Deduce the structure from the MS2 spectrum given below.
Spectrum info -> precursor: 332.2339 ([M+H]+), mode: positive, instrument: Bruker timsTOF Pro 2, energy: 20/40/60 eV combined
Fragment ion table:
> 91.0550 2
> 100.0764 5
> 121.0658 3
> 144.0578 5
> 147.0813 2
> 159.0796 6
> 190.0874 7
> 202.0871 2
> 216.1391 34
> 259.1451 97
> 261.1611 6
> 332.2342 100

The [M+H]+ assignment implies a neutral mass of 332.2339 - 1.0073 = 331.2266 Da.
Candidates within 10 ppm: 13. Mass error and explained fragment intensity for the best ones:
C19H29N3O2 +2.0 ppm, 98%
C9H27F2N9O2 +3.2 ppm, 86%
C14H30ClN7 +4.5 ppm, 84%
Top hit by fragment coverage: C19H29N3O2 [+2.0 ppm, RDBE 7]
Main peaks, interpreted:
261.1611 C15H21N2O2+, loss of C4H9N
259.1451 C15H19N2O2+, loss of C4H11N
216.1391 C14H18NO+, loss of C5H12N2O
190.0874 C11H12NO2+, loss of C8H18N2
159.0796 C11H11O+, loss of C8H19N3O
100.0764 C5H10NO+, loss of C14H20N2O
Which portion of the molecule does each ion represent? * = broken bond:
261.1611 *C(=O)NC1CCN(C2CC2)C1c1cccc(OC)c1
259.1451 *C(=O)NC1CCN(C2CC2)C1c1cccc(OC)c1
216.1391 *C1CCN(C2CC2)C1c1cccc(OC)c1
100.0764 *C(=O)N(C)C(C)C
The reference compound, CC(C)N(C)C(=O)NC1CCN(C2CC2)C1c1cccc(OC)c1, has the formula C19H29N3O2.
